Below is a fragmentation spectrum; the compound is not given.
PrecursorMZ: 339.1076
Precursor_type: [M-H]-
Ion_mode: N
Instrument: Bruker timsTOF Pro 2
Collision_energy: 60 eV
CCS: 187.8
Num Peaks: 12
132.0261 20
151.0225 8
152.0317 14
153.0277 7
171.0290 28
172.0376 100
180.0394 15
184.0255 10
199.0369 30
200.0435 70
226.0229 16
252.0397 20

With [M-H]- as the ion type, we get M = 339.1076 + 1.0073 = 340.1149.
Accurate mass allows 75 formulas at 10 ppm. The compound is C15H15F3N4O2 (+0.5 ppm, 9 rings plus double bonds).
Formulas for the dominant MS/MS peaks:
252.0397 C11H5F3N3O-, loss of C4H9NO
226.0229 C9H3F3N3O-, loss of C6H11NO
200.0435 C8H5F3N3-, loss of C7H9NO2
184.0255 C8H3F3N2-, loss of C7H11N2O2
152.0317 C8H4F2N-, loss of C7H10FN3O2
Fragment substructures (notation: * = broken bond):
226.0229 *C(=O)Nc1cc(C(F)(F)F)c2cn[nH]c2c1
200.0435 *Nc1cc(C(F)(F)F)c2cn[nH]c2c1
184.0255 *c1cc(C(F)(F)F)c2cn[nH]c2c1
We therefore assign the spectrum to CN1CCC(C(=O)Nc2cc(C(F)(F)F)c3cn[nH]c3c2)CC1=O, a compound of formula C15H15F3N4O2.
